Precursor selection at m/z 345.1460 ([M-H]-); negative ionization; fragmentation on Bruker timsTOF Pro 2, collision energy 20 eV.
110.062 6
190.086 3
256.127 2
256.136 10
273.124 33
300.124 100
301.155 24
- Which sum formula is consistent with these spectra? C18H22N2O5
- Fragment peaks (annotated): 301.155 C17H21N2O3-, 300.124 C17H18NO4-, 273.124 C15H17N2O3-
- Degree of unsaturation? 9
- Connectivity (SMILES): CCOc1ccccc1C(=O)N1CCN(C(=O)C2(C(=O)O)CC2)CC1
